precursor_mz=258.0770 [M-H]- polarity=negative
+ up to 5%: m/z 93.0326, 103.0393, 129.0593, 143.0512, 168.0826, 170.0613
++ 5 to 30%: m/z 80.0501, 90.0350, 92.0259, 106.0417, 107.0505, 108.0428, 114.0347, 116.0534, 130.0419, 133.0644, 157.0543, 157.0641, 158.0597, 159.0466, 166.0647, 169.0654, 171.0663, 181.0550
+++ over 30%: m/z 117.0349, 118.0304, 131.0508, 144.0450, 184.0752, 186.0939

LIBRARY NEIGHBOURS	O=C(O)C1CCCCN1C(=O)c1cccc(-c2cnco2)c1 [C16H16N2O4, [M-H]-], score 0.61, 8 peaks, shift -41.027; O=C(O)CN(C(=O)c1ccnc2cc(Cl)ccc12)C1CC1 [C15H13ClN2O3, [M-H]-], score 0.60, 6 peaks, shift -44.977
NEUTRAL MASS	259.0845
CANDIDATE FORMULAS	C14H13NO4 (-0.7 ppm), C5H12F3N7S (+6.1 ppm), C12H18FNS2 (-8.5 ppm), C12H12F3NO2 (+8.7 ppm); 23 CHNOPSFCl formulas within 10 ppm
FORMULA	C14H13NO4
SMILES	O=C(O)C1CCCN1C(=O)c1coc2ccccc12
INSTRUMENT	Bruker timsTOF Pro 2
COLLISION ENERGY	60 eV
CCS	160.2
